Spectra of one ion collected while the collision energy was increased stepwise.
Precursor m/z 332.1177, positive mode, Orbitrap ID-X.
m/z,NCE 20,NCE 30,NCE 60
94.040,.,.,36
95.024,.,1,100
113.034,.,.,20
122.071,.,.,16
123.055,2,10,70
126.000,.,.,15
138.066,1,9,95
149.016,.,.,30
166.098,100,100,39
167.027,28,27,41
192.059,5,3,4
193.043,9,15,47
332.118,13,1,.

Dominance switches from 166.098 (C8H12N3O+) to 95.024 (C4H3N2O+) across the collision energy range.
Q: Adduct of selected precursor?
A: [M+H]+
Q: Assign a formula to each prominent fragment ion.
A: 193.043 C9H9N2OS+, 167.027 C7H7N2OS+, 166.098 C8H12N3O+, 149.016 C7H5N2S+, 138.066 C6H8N3O+, 123.055 C6H7N2O+, 122.071 C6H8N3+, 95.024 C4H3N2O+
Q: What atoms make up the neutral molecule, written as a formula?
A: C15H17N5O2S
Q: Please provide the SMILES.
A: CCn1nccc1C(=O)NCCn1c(C)nc2sccc2c1=O
